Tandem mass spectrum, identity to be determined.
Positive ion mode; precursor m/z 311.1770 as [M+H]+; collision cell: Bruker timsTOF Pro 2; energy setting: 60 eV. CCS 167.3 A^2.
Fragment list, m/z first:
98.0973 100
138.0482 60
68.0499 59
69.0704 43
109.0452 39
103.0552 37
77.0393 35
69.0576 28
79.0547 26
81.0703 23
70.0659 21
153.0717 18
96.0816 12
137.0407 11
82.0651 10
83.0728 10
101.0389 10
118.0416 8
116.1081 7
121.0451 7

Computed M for [M+H]+: 311.1770 - 1.0073 = 310.1697
25 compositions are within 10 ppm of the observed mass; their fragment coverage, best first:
C16H23FN2O3 +1.5 ppm, 100%
C14H20F2N6 -6.5 ppm, 94%
C19H22N2O2 +5.1 ppm, 92%
Anyone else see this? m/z 137.0407 fits C8H6FO+ from C16H23FN2O3 but nothing from C14H20F2N6.
The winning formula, C16H23FN2O3, shows a +1.5 ppm deviation and RDBE 6.
Fragment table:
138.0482 C8H7FO+, loss of C8H17N2O2
109.0452 C7H6F+, loss of C9H18N2O3; fluorobenzyl
98.0973 C6H12N+, loss of C10H12FNO3
69.0704 C5H9+, loss of C11H15FN2O3
68.0499 C4H6N+, loss of C12H18FNO3
Structure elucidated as C1(C(C)O)CCN(C(=O)NCCc2ccc(F)c(OC)c2)C1; its formula is C16H23FN2O3.
Alternative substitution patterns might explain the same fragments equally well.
